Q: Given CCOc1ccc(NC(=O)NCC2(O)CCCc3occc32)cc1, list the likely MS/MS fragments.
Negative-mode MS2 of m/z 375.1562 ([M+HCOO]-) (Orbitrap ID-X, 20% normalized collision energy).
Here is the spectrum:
strong (>30%): 44.9977 192.0657
medium (5-30%): 329.1498
weak (<5%): 41.9981
